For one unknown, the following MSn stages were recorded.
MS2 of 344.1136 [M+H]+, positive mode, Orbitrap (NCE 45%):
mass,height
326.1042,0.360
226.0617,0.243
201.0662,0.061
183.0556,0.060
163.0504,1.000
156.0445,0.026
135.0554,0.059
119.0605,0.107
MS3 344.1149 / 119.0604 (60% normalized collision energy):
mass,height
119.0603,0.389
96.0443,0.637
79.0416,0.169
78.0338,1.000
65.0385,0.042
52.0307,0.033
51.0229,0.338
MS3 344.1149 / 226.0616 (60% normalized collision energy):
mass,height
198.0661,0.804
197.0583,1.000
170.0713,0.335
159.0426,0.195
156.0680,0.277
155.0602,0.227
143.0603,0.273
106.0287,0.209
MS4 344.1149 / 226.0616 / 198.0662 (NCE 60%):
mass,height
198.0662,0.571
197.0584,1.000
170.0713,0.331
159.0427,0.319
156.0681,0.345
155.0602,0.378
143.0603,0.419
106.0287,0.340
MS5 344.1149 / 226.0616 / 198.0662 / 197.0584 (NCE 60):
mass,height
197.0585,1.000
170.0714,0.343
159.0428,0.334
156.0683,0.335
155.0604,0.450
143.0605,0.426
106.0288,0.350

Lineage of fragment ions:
C19H14N5O2+, minus C12H7N3O2 gives C7H7N2+
C19H14N5O2+, minus C7H6N2 gives C12H8N3O2+, minus CO gives C11H8N3O+, minus H gives C11H7N3O+
So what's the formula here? C19H13N5O2
Molecular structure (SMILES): O=C(Nc1ccc2nc(-c3ccco3)[nH]c2c1)c1cccn2ccnc12
